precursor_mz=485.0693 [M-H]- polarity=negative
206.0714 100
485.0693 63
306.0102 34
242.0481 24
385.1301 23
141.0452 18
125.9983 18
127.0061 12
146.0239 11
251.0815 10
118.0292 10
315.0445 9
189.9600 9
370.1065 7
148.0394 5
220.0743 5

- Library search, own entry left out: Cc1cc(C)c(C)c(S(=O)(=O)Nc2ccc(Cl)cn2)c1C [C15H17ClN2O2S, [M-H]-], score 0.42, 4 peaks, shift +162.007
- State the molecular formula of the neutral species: C22H19ClN4O5S
- Interpreted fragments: 315.0445 C15H11N2O4S-, 127.0061 C5H4ClN2-
- Name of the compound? N-(5-CHLOROPYRIDIN-2-YL)-5-[5-(3,4-DIMETHOXYPHENYL)-1,3,4-OXADIAZOL-2-YL]-2-METHYLBENZENE-1-SULFONAMIDE
- Report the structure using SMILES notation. COc1ccc(-c2nnc(-c3ccc(C)c(S(=O)(=O)Nc4ccc(Cl)cn4)c3)o2)cc1OC
- Instrument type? Orbitrap ID-X
- Collision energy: NCE 20/45/60 merged
